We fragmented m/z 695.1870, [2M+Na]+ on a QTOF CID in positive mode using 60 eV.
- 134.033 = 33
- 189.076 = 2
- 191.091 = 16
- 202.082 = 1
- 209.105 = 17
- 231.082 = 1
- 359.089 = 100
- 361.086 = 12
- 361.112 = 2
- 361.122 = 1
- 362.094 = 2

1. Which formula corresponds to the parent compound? C15H17ClN4O3
2. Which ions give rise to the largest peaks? 134.033 C4H5N3NaO+
3. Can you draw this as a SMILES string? Cn1cnnc1C1CN(C(=O)COc2ccccc2Cl)CCO1
